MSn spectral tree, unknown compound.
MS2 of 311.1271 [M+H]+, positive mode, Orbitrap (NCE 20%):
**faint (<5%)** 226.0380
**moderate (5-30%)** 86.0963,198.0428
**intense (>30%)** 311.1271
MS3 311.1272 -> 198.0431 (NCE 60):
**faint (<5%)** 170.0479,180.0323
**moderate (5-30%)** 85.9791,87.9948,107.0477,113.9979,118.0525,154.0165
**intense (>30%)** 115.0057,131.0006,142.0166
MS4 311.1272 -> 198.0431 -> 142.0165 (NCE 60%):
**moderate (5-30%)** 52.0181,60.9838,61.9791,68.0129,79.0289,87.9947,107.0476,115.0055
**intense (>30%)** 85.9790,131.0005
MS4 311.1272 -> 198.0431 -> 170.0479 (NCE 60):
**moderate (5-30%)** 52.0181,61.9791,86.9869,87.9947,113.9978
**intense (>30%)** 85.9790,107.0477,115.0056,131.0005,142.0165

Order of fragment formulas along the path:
C14H20ClN4O2+ -(C6H11NO)-> C8H9ClN3O+ -(C3H4O)-> C5H5ClN3+
C14H20ClN4O2+ -(C6H11NO)-> C8H9ClN3O+ -(CO)-> C7H9ClN3+
Question: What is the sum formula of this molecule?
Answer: C14H19ClN4O2
Question: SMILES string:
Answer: O=C(C1CN(c2ncc(Cl)cn2)CCO1)N1CCCCC1
